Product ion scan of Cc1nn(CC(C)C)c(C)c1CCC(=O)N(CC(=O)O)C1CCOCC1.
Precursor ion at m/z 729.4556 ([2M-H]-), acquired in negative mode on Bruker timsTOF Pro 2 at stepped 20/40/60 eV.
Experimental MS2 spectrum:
# s (>30%)
364.2252 [C19H30N3O4-]	158.0822 [C7H12NO3-]
# m (5-30%)
320.2340 [C18H30N3O2-]
# w (<5%)
205.1345 [C12H17N2O-]	236.1766 [C13H22N3O-]
Ion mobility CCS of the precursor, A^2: 273.6
